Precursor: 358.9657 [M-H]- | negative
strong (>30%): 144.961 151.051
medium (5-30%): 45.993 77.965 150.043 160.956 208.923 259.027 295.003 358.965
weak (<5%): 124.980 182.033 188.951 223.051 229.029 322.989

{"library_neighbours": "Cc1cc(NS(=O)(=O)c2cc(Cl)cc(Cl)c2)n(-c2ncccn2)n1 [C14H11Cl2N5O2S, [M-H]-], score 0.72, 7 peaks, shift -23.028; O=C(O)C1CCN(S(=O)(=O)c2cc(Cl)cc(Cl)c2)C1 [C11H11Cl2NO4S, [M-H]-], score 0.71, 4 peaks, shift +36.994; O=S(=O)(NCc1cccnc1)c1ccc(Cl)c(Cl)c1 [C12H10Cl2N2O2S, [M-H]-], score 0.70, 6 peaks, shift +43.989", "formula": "C13H10Cl2N2O4S", "precursor_ion": "C13H9Cl2N2O4S-", "fragments": "208.923 C6H3Cl2O2S-; 151.051 C7H7N2O2-; 144.961 C6H3Cl2-", "class": "Benzenoids > Benzene and substituted derivatives > Sulfanilides", "smiles": "Cc1cc([N+](=O)[O-])ccc1NS(=O)(=O)c1cc(Cl)ccc1Cl", "instrument": "Orbitrap ID-X", "collision_energy": "NCE 45"}
